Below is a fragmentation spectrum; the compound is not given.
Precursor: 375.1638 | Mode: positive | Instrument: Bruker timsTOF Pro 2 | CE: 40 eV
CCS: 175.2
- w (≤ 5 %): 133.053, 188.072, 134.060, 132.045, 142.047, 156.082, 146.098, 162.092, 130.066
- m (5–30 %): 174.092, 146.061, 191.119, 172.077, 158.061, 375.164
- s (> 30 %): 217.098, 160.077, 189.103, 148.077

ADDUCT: [M+H]+
NEUTRAL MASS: 374.1554
FRAGMENTS: 217.098 C12H13N2O2+, 188.072 C11H10NO2+, 134.060 C8H8NO+
FORMULA: C19H20F2N4O2
SMILES: CC(NC(=O)N1CC2CC(C1)c1cccc(=O)n1C2)c1c(F)cncc1F
